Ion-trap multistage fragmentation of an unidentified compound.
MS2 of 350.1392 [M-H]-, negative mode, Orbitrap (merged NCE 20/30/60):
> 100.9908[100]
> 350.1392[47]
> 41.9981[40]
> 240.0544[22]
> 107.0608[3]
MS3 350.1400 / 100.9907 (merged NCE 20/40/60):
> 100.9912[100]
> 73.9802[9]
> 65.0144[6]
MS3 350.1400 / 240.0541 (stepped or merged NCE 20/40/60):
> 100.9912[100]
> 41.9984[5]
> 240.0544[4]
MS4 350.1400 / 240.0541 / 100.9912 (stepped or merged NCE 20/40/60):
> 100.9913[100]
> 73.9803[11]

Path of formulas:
C16H21ClN5O2-, minus C13H19N3O2 gives C3H2ClN2-
C16H21ClN5O2-, minus C6H10N2 gives C10H11ClN3O2-, minus C7H9NO2 gives C3H2ClN2-
FORMULA: C16H22ClN5O2
SMILES: Cc1cc(CC(=O)NC2CC(Cn3cc(Cl)cn3)CC2O)n(C)n1
